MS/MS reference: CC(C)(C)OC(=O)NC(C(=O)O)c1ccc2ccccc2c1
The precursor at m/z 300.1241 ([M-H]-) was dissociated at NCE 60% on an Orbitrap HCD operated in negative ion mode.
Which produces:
mz,intensity,formula
154.066,100,C11H8N-
152.051,80,C11H6N-
57.034,48,C3H5O-
73.066,26,C4H9O-
196.041,3,C12H6NO2-
